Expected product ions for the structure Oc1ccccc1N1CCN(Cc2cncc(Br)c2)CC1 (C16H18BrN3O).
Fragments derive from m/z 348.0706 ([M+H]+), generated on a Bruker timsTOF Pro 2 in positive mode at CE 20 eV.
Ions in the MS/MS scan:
abundant (>30%): 177.1026 / 348.0709. less abundant (5-30%): 171.9758 / 136.0762.
CCS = 179.8
